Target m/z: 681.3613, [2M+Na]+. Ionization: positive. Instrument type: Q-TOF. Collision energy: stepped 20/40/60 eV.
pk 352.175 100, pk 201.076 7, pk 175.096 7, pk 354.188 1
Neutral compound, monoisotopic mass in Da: 329.1852. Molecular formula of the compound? C17H23N5O2. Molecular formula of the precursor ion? C34H46N10NaO4+. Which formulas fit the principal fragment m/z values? 352.175 C17H23N5NaO2+; 201.076 C8H10N4NaO+; 175.096 C7H12N4Na+. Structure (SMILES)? COc1ccc(CNC(=O)NCCc2nnc3n2CCC3)cc1C. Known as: 1-[(4-methoxy-3-methylphenyl)methyl]-3-(2-{5H,6H,7H-pyrrolo[2,1-c][1,2,4]triazol-3-yl}ethyl)urea.
